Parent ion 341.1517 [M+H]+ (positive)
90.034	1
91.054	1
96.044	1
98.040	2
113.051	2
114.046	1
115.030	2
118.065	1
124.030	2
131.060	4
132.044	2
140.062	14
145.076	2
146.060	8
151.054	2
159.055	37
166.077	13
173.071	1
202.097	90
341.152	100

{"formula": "C17H17FN6O", "smiles": "Cn1c(N2CCN(c3ncc(F)cn3)CC2)nc2ccccc2c1=O", "instrument": "Orbitrap ID-X", "collision_energy": "merged NCE 20/45/60"}
